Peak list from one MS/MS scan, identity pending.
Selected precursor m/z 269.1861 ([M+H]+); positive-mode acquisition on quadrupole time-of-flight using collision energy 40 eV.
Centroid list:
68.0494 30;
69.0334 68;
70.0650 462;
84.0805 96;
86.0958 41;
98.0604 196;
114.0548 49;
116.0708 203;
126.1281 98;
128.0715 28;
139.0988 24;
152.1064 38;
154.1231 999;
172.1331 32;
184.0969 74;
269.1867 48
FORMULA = C14H24N2O3
NAME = (2R)-1-[1-(2-methylpropyl)pyrrolidine-3-carbonyl]pyrrolidine-2-carboxylic acid
SMILES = CC(C)CN1CCC(C(=O)N2CCCC2C(=O)O)C1
